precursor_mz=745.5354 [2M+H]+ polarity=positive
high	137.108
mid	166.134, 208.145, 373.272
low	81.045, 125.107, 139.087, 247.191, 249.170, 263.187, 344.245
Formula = C20H32N6O
Smiles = Cc1nn(C)c(C)c1C1C(CNCc2cnn(CC(C)C)c2)CC(=O)N1C
Instrument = Bruker timsTOF Pro 2
Collision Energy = 40 eV
Ccs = 282.5
